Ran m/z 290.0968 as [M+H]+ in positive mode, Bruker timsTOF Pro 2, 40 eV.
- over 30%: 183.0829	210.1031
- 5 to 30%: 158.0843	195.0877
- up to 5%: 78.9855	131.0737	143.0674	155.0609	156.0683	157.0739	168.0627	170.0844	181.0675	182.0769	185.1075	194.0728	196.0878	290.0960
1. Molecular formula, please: C14H15N3O2S
2. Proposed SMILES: Cc1cccc2c(NCCS(C)(=O)=O)c(C#N)cnc12
